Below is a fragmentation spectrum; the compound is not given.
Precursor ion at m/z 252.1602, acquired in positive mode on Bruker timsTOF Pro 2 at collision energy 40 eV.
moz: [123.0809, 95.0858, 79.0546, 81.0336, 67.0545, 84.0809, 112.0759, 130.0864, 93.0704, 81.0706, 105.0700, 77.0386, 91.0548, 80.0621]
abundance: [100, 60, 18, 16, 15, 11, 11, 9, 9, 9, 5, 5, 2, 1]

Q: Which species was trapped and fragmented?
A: [M+H]+
Q: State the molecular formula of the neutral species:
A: C14H21NO3
Q: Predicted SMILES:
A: O=C(O)C1CCCN(C(=O)C=C2CCCCC2)C1
